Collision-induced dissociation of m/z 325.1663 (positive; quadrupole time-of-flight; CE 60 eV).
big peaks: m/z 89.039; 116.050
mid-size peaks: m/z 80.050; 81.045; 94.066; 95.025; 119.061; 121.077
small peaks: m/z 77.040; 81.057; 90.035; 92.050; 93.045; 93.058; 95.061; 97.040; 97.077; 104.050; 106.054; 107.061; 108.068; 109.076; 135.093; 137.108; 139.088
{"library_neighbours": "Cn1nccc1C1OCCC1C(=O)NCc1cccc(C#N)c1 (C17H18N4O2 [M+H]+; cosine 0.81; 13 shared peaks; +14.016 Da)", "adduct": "[M+H]+", "formula": "C18H20N4O2", "fragments": "121.077 C7H9N2+; 119.061 C7H7N2+; 116.050 C8H6N+; 95.025 C4H3N2O+; 94.066 C6H8N+; 89.039 C7H5+; 81.045 C4H5N2+; 80.050 C5H6N+", "groups": "amide, nitrile, benzene ring, pyrazole", "smiles": "CCn1nccc1C1OCCC1C(=O)NCc1cccc(C#N)c1"}
